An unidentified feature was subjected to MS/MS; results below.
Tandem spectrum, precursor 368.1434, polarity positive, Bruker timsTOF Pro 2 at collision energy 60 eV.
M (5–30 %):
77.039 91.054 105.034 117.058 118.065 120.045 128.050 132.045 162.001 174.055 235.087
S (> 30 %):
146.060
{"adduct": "[M+H]+", "formula": "C20H21N3O2S", "groups": "amide; thioether; benzene ring; pyrimidine", "name": "N,N-dimethyl-2-{[3-(4-methylphenyl)-4-oxo-3,4-dihydroquinazolin-2-yl]sulfanyl}propanamide", "smiles": "Cc1ccc(-n2c(SC(C)C(=O)N(C)C)nc3ccccc3c2=O)cc1"}
